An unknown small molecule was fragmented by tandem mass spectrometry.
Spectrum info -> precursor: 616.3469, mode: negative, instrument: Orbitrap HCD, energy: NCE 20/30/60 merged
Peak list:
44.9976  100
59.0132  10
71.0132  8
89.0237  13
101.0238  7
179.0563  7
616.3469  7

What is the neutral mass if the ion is [M+HCOO]-? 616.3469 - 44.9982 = 571.3487 Da.
5 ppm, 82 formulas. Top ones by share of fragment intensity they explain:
C27H54ClNO9 0.0 ppm, 100%
C26H54NO10P +0.3 ppm, 100%
C31H48F3NO5 +0.4 ppm, 100%
C29H45N7O5 +0.8 ppm, 100%
C33H49NO7 -3.9 ppm, 100%
Fragment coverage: C33H49NO7 equals C29H45N7O5. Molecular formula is C33H49NO7 (-3.9 ppm, RDBE 10).
Product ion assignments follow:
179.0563 C6H11O6-, loss of C28H39NO3
101.0238 C4H5O3-, loss of C30H45NO6
89.0237 C3H5O3-, loss of C31H45NO6
71.0132 C3H3O2-, loss of C31H47NO7
59.0132 C2H3O2-, loss of C32H47NO7; acetate or sugar cross-ring ion
44.9976 CHO2-, loss of C33H49NO7
Suggested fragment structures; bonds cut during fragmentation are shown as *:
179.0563 *OC1OC(CO)C(O)C(O)C1O
101.0238 *C(O)C(O)C(*)CO
71.0132 *C(O)C(*)CO
Which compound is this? Veratrosine, C33H49NO7, SMILES Cc1c(C(C)C2NCC(C)CC2O)ccc2c1CC1C2CC=C2CC(OC3OC(CO)C(O)C(O)C3O)CCC21C.
What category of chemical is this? Benzenoids > Fluorenes
